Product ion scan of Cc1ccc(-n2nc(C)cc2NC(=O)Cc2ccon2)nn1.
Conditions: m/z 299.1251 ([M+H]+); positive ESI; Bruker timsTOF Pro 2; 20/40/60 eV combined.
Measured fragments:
peak_mz: [80.051, 82.030, 109.065, 110.025, 122.072, 173.083, 189.078, 190.110, 216.089, 299.126]
height: [26, 33, 72, 72, 29, 35, 136, 1000, 53, 80]
Collision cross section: 165.3
